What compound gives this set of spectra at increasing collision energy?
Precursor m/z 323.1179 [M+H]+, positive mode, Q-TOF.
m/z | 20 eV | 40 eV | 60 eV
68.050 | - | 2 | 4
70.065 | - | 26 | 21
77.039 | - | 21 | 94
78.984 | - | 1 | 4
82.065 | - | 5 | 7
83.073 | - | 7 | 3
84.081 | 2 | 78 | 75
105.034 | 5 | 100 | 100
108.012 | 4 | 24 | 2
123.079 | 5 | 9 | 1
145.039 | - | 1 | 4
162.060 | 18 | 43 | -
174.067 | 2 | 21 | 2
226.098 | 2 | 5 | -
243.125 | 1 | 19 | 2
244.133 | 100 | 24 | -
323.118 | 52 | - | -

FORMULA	C14H18N4O3S
SMILES	CS(=O)(=O)N1CCCC1CNc1noc(-c2ccccc2)n1
NAME	N-{[(2R)-1-methanesulfonylpyrrolidin-2-yl]methyl}-5-phenyl-1,2,4-oxadiazol-3-amine
